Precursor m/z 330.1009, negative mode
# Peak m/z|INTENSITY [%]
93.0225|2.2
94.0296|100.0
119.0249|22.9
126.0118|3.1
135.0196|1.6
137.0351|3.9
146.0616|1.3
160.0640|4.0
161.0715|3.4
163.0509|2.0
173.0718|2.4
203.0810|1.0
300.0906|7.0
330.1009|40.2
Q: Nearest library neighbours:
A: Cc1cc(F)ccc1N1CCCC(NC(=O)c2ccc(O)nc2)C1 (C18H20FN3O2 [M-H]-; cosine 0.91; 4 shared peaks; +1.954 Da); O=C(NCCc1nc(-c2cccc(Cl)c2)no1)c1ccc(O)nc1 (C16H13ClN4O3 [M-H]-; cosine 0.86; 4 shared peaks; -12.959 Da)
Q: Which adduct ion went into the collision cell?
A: [M-H]-
Q: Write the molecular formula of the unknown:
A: C17H18ClN3O2
Q: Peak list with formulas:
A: 300.0906 C16H15ClN3O-, 161.0715 C9H9N2O-, 137.0351 C6H5N2O2-, 126.0118 C6H5ClN-, 119.0249 C6H3N2O-, 94.0296 C5H4NO-
Q: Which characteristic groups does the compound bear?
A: amide; aniline nitrogen; benzene ring; pyridine; piperidine; aryl chloride
Q: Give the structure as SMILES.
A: O=C(NC1CCCN(c2ccccc2Cl)C1)c1ccc(O)nc1
Q: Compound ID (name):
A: N-[1-(2-chlorophenyl)piperidin-3-yl]-6-hydroxypyridine-3-carboxamide
Q: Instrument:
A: Bruker timsTOF Pro 2
Q: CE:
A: 40 eV
Q: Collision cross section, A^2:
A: 188.9
